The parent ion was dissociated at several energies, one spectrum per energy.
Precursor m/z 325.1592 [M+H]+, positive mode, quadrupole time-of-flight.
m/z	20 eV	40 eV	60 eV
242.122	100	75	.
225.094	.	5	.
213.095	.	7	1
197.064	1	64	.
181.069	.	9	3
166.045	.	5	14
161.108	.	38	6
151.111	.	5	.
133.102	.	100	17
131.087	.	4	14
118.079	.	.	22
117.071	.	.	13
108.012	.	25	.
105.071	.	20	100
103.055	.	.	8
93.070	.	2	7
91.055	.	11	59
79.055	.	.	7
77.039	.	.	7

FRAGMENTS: 242.122 C12H20NO2S+, 197.064 C10H13O2S+, 166.045 C9H10OS+, 133.102 C10H13+, 131.087 C10H11+, 118.079 C9H10+, 117.071 C9H9+, 108.012 C2H6NO2S+
FORMULA: C16H24N2O3S
SMILES: C=CCNC(=O)NCCS(=O)(=O)c1ccc(C(C)(C)C)cc1
